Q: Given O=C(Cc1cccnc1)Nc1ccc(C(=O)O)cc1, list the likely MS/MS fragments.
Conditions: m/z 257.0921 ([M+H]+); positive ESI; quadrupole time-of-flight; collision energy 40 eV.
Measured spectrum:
92.0507; 37 C6H6N+ | 93.0581; 83 C6H7N+ | 120.0454; 100 C7H6NO+ | 121.0290; 3 C7H5O2+ | 239.0835; 3 C14H11N2O2+
